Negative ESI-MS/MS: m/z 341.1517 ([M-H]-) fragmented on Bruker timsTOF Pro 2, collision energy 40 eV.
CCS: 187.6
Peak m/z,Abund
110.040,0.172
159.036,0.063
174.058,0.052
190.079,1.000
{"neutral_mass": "342.1604", "candidate_formulas": "C17H19FN6O (-4.3 ppm), C13H23N6O3P (+6.0 ppm), C16H26N2O4S (-6.9 ppm), C10H21F3N8S (+8.1 ppm), C16H32ClFS2 (-8.2 ppm); 56 CHNOPSFCl formulas within 10 ppm", "formula": "C17H19FN6O", "precursor_ion": "C17H18FN6O-", "smiles": "Cc1cc(NC(=O)NCCc2ccnn2C)nn1-c1cccc(F)c1"}
